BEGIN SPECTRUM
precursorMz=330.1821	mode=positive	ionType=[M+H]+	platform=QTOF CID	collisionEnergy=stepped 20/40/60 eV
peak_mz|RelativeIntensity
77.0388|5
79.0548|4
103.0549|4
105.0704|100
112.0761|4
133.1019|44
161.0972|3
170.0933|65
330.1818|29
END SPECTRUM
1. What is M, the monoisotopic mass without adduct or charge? 329.1739
2. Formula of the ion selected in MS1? C18H24N3O3+
3. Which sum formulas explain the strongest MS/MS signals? 170.0933 C7H12N3O2+, 133.1019 C10H13+, 105.0704 C8H9+, 79.0548 C6H7+, 77.0388 C6H5+
4. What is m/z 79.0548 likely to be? C6H7+
5. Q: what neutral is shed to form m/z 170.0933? C11H12O
6. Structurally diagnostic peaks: 77.0388 = phenyl
7. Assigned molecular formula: C18H23N3O3
8. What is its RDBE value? 9
9. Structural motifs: amide, benzene ring, piperidine
10. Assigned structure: O=c1[nH]nc(C2CCN(C(=O)C(C)Cc3ccccc3C)CC2)o1
11. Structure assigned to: 5-{1-[2-methyl-3-(2-methylphenyl)propanoyl]piperidin-4-yl}-2,3-dihydro-1,3,4-oxadiazol-2-one
